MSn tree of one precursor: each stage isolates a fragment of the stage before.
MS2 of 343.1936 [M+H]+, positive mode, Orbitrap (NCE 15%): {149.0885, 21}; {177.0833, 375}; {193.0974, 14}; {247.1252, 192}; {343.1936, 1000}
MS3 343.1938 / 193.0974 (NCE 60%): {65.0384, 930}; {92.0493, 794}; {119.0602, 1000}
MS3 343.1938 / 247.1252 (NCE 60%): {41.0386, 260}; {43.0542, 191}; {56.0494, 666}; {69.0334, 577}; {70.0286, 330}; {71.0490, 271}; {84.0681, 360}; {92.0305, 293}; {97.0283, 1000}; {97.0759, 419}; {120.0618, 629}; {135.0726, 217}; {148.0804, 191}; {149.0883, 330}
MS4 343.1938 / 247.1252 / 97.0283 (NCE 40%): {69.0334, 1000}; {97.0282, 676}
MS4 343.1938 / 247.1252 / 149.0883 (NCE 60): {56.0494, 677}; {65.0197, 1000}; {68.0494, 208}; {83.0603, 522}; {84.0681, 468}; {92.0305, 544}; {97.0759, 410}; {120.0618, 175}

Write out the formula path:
C16H25F2N4O2+, minus C6H12F2N2 gives C10H13N2O2+
C16H25F2N4O2+, minus C5H8N2 gives C11H17F2N2O2+, minus C6H12F2N2 gives C5H5O2+
C16H25F2N4O2+, minus C5H8N2 gives C11H17F2N2O2+, minus C5H6O2 gives C6H11F2N2+
What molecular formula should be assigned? C16H24F2N4O2. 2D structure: CCn1nccc1C1OCCC1C(=O)N1CCN(CC(F)F)CC1.
